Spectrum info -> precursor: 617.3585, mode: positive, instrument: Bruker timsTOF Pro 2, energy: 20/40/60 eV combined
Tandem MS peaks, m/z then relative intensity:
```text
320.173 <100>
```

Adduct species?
[2M+Na]+
Write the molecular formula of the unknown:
C18H23N3O
Calculated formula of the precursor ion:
C36H46N6NaO2+
